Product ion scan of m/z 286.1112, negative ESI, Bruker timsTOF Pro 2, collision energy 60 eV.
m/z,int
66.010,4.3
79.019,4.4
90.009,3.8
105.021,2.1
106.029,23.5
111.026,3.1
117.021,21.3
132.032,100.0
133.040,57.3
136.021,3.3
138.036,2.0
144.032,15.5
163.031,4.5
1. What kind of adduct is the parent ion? [M-H]-
2. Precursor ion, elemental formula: C14H13FN5O-
3. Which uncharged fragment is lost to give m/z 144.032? C8H11FO
4. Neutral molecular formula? C14H14FN5O
5. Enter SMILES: COc1ccc(C(C)Nc2ncnc3nc[nH]c23)cc1F
